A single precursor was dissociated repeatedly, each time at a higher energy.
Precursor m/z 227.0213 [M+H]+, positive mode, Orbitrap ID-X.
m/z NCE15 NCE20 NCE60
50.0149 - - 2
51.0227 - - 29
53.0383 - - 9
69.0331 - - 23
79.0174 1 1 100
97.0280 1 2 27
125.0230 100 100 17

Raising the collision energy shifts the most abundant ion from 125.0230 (C6H5O3+) to 79.0174 (C5H3O+).
{"fragments": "125.0230 C6H5O3+, 97.0280 C5H5O2+, 79.0174 C5H3O+, 69.0331 C4H5O+, 51.0227 C4H3+", "formula": "C9H7ClN2O3", "smiles": "O=C(O)c1ccc(Cn2cc(Cl)cn2)o1"}
